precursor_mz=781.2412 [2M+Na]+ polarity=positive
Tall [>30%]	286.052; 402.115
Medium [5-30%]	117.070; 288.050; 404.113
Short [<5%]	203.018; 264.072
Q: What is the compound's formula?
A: C19H22FNO4S
Q: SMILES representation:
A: COc1ccc(S(=O)(=O)N(CCO)C2CCc3ccccc32)c(C)c1F
Q: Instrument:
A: Bruker timsTOF Pro 2
Q: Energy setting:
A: 60 eV
Q: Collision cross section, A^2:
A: 278.5
